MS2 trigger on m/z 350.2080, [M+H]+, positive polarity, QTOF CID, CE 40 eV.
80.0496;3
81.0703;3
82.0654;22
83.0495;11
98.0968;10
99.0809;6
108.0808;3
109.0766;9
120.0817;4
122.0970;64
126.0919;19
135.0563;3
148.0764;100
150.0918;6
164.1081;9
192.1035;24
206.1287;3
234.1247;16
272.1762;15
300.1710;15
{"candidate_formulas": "C18H27N3O4 (+1.6 ppm), C17H32ClNO4 (-3.6 ppm), C16H32FN3S2 (-4.1 ppm), C16H26F3N3O2 (+8.6 ppm); 29 CHNOPSFCl formulas within 10 ppm", "formula": "C18H27N3O4", "smiles": "N1(C(=O)C(O)C=C)CCC(Cc2nc(C3(OC)CCCC3)no2)CC1"}
